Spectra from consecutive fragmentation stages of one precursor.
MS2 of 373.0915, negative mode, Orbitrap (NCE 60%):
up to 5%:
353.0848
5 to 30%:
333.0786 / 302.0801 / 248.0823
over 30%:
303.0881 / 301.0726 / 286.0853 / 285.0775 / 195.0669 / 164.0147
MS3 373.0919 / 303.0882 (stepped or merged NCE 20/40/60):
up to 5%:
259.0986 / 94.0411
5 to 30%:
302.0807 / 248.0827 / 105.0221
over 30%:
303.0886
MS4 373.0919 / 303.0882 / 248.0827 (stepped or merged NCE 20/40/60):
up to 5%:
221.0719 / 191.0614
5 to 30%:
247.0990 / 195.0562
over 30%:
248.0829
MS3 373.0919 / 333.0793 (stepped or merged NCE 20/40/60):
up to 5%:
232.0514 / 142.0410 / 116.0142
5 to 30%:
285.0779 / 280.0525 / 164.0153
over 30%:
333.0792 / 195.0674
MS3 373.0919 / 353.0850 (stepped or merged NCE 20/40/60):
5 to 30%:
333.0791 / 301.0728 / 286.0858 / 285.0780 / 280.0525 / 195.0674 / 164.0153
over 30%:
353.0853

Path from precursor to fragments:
C18H12F3N4O2-, minus CHF3 gives C17H11N4O2-, minus C2HNO gives C15H10N3O-
C18H12F3N4O2-, minus F2H2 gives C18H10FN4O2-
C18H12F3N4O2-, minus FH gives C18H11F2N4O2-
Question: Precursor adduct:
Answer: [M-H]-
Question: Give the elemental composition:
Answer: C18H13F3N4O2
Question: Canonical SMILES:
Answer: O=C(Nc1ccc(OC(F)F)cc1F)c1cccc(Nc2ncccn2)c1
